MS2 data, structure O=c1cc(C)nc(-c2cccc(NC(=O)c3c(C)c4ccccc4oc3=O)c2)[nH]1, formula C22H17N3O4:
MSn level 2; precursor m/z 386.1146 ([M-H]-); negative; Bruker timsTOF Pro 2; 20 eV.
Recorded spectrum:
**Abundant, over 30%** 386.116 [C22H16N3O4-]	342.126 [C21H16N3O2-]
**Less abundant, 5 to 30%** 226.063 [C12H8N3O2-]	159.045 [C10H7O2-]	200.083 [C11H10N3O-]
Ion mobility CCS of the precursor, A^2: 198.8
